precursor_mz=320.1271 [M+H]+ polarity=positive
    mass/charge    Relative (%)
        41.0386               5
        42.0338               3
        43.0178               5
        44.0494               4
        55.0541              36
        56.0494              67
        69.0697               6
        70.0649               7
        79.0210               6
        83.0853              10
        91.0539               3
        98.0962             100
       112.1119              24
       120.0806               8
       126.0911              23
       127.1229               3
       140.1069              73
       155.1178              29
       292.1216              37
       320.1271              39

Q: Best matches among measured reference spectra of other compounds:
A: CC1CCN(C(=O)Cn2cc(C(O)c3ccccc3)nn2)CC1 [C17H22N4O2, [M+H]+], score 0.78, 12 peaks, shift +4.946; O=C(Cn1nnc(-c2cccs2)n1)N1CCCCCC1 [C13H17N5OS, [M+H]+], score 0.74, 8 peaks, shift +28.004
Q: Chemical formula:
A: C15H18ClN5O
Q: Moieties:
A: amide, benzene ring, piperidine, aryl chloride
Q: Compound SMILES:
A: CC1CCN(C(=O)Cn2nnnc2-c2ccc(Cl)cc2)CC1
Q: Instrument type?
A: Orbitrap ID-X, MSn scans merged into one pseudo-MS2
Q: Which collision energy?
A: NCE 20/30/40/60 merged
